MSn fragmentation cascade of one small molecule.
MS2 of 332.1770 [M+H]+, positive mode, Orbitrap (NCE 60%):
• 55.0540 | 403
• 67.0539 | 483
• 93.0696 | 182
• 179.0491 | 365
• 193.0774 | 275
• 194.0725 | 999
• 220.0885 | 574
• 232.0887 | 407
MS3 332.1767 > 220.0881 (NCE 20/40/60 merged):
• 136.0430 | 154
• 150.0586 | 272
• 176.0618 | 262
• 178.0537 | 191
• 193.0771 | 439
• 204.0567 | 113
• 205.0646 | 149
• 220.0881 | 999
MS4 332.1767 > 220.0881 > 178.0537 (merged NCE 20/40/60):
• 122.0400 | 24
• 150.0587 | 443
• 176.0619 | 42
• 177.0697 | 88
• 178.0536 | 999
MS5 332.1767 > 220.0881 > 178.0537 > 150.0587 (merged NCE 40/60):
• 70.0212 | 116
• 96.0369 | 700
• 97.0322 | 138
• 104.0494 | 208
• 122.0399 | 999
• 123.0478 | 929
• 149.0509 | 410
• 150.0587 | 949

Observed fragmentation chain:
C18H23FN3O2+ -(C7H12O)-> C11H11FN3O+ -(C2H4N)-> C9H7FN2O+ -(CO)-> C8H7FN2+
formula	C18H22FN3O2
smiles	Fc1c(OC)ccc2c(NC3CCOC4(CCCC4)C3)ncnc12
